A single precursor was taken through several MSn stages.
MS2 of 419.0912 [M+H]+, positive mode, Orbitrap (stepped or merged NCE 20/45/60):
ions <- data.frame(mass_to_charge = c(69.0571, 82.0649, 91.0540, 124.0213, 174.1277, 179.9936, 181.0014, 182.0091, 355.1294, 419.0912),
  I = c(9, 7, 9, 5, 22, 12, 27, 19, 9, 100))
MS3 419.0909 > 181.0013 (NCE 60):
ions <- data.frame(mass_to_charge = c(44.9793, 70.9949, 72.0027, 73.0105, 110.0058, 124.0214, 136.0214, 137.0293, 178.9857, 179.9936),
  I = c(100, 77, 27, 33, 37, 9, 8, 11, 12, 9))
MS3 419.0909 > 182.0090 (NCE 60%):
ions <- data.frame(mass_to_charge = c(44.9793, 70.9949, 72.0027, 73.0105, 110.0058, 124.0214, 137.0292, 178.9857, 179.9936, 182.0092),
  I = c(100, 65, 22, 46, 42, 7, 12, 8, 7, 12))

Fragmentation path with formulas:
C20H23N2O2S3+ -(C12H16NO2S)-> C8H7NS2+
C20H23N2O2S3+ -(C12H15NO2S)-> C8H8NS2+
1. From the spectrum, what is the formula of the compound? C20H22N2O2S3
2. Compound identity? 4-BENZYL-1-{[4-(4-METHYL-1,3-THIAZOL-2-YL)THIOPHEN-2-YL]SULFONYL}PIPERIDINE
3. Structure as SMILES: Cc1csc(-c2csc(S(=O)(=O)N3CCC(Cc4ccccc4)CC3)c2)n1
